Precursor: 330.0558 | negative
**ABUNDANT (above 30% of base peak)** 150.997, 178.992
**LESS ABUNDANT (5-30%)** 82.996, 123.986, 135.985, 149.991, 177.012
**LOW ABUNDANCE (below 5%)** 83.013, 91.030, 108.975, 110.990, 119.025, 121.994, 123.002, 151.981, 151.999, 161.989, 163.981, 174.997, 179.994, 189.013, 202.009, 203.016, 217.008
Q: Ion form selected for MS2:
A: [M-H]-
Q: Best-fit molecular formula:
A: C15H13N3O4S
Q: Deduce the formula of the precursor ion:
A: C15H12N3O4S-
Q: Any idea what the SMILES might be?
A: Cc1noc(C)c1C(=O)Nc1nc2cc3c(cc2s1)OCCO3
Q: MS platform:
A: Bruker timsTOF Pro 2
Q: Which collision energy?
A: 60 eV
Q: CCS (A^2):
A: 178.9
